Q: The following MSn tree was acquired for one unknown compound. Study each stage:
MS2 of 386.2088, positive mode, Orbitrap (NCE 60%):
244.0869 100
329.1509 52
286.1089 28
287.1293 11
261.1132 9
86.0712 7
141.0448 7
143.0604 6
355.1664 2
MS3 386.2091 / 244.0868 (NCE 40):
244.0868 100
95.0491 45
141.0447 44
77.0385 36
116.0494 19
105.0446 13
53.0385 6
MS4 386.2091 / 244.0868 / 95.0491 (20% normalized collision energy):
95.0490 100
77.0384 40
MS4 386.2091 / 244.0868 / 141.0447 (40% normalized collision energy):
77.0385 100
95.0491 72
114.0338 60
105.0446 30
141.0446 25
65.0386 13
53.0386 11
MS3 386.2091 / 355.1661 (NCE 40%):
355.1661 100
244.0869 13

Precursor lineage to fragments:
C22H24N7+, minus CH5N gives C21H19N6+
1. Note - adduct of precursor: [M+H]+
2. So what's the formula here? C22H23N7
3. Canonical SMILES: CN1CCN(c2nc(Nc3ccccc3)c3cnn(-c4ccccc4)c3n2)CC1
